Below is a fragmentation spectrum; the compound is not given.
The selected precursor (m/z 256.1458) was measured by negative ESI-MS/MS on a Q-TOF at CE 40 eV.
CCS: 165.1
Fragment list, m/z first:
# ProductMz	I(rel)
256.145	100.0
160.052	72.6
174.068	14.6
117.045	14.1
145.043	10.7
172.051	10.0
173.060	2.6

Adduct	[M-H]-
Neutral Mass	257.1528
Precursor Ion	C15H18N3O-
Formula	C15H19N3O
Rdbe	8
Groups	aniline nitrogen, benzene ring, pyrimidine
Smiles	CC1CCCN(c2nc3ccccc3c(=O)[nH]2)CC1
